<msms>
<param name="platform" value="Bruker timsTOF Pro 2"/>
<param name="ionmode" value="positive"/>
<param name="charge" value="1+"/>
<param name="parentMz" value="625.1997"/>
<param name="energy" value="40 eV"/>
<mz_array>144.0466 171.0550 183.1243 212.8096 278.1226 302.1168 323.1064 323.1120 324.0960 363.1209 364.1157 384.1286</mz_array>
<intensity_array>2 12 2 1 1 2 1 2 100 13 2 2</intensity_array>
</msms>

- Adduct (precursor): [2M+Na]+
- Neutral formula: C15H15N3O4
- Which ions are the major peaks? 324.0960 C15H15N3NaO4+, 171.0550 C10H7N2O+
- Which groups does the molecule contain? carboxylic acid; amide; benzene ring; morpholine; pyrazole
- Any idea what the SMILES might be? O=C(O)C1CN(C(=O)c2ccccc2-n2cccn2)CCO1
